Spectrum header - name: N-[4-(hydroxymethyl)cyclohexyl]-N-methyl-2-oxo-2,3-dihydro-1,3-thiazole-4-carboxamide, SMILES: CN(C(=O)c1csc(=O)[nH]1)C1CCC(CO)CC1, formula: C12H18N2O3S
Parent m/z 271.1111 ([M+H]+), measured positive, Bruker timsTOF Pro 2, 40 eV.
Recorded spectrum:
#MZ,height,assignment
67.0543,4,C5H7+
71.9899,6,C2H2NS+
93.0715,2,C7H9+
95.0860,13,C7H11+
99.9856,3,C3H2NOS+
127.9806,100,C4H2NO2S+
141.0126,10,C5H5N2OS+
159.0233,9,C5H7N2O2S+
CCS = 160.0
